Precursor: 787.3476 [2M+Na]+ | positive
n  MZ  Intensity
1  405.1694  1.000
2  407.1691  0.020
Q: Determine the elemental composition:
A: C16H26N6O3S
Q: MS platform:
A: Bruker timsTOF Pro 2
Q: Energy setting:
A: 20/40/60 eV combined
Q: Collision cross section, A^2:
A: 264.8
